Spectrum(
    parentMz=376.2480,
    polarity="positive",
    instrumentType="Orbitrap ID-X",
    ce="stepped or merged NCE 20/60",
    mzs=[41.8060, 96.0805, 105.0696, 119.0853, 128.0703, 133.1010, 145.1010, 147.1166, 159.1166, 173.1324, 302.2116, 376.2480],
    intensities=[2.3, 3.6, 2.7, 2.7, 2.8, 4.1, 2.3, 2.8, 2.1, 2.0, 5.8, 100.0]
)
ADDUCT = [M+H]+
FORMULA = C22H33NO4
SMILES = CCC1C2CCCCN3C(C4CC(C)C(=O)O4)CC(C4C(C)C(=O)OC14)C23
MAIN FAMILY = Stemonaceae
